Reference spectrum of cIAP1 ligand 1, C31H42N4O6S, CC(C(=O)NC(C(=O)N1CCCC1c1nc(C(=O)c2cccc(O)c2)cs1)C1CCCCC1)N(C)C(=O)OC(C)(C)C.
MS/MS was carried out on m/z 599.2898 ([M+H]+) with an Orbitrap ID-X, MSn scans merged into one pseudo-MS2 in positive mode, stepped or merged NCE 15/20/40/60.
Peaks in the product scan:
44.979 42
56.979 257
58.065 86 C3H8N+
70.065 999 C4H8N+
95.085 25 C7H11+
111.985 424 C4H2NOS+
112.112 84 C7H14N+
129.996 344
206.027 417 C10H8NO2S+
269.150 21 C13H21N2O4+
275.085 450
